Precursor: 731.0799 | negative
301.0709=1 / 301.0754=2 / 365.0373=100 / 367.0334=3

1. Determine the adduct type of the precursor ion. [2M-H]-
2. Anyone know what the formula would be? C16H15ClN2O4S
3. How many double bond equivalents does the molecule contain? 10
4. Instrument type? Bruker timsTOF Pro 2
5. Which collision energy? 40 eV
6. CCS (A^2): 256.1
